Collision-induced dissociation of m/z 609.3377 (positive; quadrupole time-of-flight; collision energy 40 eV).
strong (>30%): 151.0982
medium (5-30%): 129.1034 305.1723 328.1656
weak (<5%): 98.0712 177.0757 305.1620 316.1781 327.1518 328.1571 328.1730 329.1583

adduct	[2M+H]+
formula	C14H20N6O2
precursor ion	C28H41N12O4+
smiles	Cc1cc(NC(=O)NCC2CC(=O)N(C)C2)nn1CCC#N
